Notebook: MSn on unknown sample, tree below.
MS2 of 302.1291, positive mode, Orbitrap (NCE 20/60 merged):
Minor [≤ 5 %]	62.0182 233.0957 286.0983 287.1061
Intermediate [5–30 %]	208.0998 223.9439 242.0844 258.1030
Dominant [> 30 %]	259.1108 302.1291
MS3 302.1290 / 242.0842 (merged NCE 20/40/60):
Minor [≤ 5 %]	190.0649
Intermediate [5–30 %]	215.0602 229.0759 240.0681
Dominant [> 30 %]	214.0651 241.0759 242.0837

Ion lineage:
C19H16N3O+, minus C2H6NO gives C17H10N2+
ADDUCT: [M+H]+
FORMULA: C19H15N3O
SMILES: c1(-c2cccc(OC)c2)cc(-c2ccccc2)nc(N)c1C#N
